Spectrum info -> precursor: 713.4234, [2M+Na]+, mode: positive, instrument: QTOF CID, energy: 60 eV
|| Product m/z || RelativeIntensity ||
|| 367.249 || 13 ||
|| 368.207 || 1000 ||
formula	C18H27N5O2
fragments	368.207 C18H27N5NaO2+
